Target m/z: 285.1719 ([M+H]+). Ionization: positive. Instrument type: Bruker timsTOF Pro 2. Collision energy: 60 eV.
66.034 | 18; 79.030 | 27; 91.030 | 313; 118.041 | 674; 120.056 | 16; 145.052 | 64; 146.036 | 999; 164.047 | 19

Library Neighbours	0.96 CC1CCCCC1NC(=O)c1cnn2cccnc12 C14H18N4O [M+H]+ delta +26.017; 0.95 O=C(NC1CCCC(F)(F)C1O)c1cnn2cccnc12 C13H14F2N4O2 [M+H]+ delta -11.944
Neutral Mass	284.1637
Candidate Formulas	C16H20N4O (+3.2 ppm), C11H20F4N4 (+7.8 ppm), C13H24N4OS (-8.7 ppm); 16 CHNOPSFCl formulas within 10 ppm
Formula	C16H20N4O
Name	N-cyclohexyl-N-cyclopropylimidazo[1,2-a]pyrimidine-2-carboxamide
Smiles	O=C(c1cn2cccnc2n1)N(C1CCCCC1)C1CC1
